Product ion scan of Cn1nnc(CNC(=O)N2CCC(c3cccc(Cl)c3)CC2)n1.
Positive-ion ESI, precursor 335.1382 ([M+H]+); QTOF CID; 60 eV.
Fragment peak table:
large: 125.016 [C7H6Cl+] 129.071 [C10H9+]
medium: 128.062 [C10H8+] 116.062 [C9H8+] 115.055 [C9H7+] 144.094 [C11H12+] 151.032 [C9H8Cl+] 143.086 [C11H11+] 139.031 [C8H8Cl+] 89.040 [C7H5+] 127.055 [C10H7+]
small: 103.055 [C8H7+]
CCS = 183.7
